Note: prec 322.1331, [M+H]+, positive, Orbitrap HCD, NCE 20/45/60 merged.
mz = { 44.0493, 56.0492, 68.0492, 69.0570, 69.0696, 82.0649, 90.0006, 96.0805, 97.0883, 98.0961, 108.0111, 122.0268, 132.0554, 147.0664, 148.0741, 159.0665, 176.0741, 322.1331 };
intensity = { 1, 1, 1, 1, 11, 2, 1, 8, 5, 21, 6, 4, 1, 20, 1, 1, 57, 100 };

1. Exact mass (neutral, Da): 321.1259
2. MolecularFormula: C14H19N5O2S
3. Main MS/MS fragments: 176.0741 C7H14NO2S+, 147.0664 C7H7N4+, 98.0961 C6H12N+, 96.0805 C6H10N+, 69.0696 C5H9+
4. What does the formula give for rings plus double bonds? 8
5. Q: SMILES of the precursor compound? CS(=O)(=O)N1CCC(CNc2ncnc3cnccc23)CC1
